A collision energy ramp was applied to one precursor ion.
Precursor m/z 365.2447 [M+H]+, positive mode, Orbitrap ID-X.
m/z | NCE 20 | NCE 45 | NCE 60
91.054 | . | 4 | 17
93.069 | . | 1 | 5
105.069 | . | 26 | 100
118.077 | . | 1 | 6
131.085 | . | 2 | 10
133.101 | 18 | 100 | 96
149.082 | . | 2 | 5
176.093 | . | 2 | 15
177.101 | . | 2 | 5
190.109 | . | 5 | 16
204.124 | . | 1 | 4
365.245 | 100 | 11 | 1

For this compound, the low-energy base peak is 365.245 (C21H29N6+) and the high-energy base peak is 105.069 (C8H9+).
Which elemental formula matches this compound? C21H28N6. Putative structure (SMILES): CCc1nnc2cc(N3CCN(Cc4ccc(C(C)C)cc4)CC3)cnn12.
